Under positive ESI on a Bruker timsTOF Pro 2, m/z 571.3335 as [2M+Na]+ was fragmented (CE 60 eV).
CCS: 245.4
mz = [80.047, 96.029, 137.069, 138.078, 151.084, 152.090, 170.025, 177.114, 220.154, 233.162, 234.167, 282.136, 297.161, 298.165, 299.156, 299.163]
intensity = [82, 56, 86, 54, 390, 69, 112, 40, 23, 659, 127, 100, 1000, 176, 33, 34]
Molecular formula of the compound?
C13H26N2O2S
What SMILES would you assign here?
CC(CS(C)=O)NC(=O)NCCC1CCCCC1
Name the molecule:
1-(2-cyclohexylethyl)-3-(1-methanesulfinylpropan-2-yl)urea
